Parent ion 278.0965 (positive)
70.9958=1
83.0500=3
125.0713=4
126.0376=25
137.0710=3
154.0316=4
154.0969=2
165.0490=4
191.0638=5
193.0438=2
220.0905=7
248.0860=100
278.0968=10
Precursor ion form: [M+H-CH3OH]+
Candidate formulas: C14H19N3O3S (+2.3 ppm), C10H18F2N5O2P (-3.8 ppm), C7H19F3N5O3P (-7.5 ppm), C14H22ClF2NS (+8.0 ppm); 36 CHNOPSFCl formulas within 10 ppm
Write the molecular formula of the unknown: C14H19N3O3S
Please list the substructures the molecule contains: methoxy, thiazole
SMILES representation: CCc1nc(Cc2nc(C3(OC)CCOCC3)no2)cs1
Give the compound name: 5-[(2-ethyl-1,3-thiazol-4-yl)methyl]-3-(4-methoxyoxan-4-yl)-1,2,4-oxadiazole
Instrument: Bruker timsTOF Pro 2
CE: 20 eV
Collision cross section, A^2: 159.1
